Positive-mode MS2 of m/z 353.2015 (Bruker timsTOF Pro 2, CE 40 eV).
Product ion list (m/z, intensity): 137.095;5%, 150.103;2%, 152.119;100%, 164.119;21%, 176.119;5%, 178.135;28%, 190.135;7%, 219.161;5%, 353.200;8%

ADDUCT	[M+H]+
FORMULA	C17H28N4O2S
SMILES	Cc1cc(C(C)C)nc(N2CCN(S(=O)(=O)CCC3CC3)CC2)n1
